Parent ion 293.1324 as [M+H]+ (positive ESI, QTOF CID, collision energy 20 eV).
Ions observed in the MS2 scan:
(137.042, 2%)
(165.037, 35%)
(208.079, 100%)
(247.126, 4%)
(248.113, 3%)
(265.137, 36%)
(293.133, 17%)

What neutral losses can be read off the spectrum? CO (carbon monoxide) to 265.137. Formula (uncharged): C15H20N2O2S. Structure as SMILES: CCC1C(=O)NCCN1C(=O)c1cc(SC)ccc1C.
